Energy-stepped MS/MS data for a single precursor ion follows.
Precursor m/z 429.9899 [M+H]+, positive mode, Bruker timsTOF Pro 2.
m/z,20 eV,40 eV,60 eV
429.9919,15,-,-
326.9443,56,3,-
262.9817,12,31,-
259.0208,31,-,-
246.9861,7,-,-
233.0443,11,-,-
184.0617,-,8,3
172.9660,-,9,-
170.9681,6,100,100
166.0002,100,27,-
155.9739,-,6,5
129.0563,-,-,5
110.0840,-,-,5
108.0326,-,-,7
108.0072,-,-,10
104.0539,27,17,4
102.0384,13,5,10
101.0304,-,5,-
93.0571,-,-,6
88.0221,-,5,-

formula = C15H16BrN3O3S2
smiles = c1cc(Br)ccc1NC(=O)c1cc(S(=O)(=O)N2CCSCC2)c[nH]1
